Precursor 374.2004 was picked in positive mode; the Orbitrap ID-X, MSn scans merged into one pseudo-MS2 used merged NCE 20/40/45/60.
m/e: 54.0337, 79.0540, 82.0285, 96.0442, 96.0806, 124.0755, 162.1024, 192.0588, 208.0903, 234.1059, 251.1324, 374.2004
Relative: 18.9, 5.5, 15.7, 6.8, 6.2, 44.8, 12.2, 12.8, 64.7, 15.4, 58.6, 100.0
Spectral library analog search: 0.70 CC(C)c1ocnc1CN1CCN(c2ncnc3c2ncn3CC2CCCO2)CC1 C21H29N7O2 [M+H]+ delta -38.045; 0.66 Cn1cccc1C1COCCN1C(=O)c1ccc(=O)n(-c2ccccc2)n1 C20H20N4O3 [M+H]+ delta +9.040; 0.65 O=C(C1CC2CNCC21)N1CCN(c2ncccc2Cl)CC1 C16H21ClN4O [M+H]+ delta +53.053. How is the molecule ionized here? [M+H]+. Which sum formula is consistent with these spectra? C19H27N5OS. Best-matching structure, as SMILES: CSc1nc(C2CC2)cc(N2CCN(Cc3ncoc3C(C)C)CC2)n1.
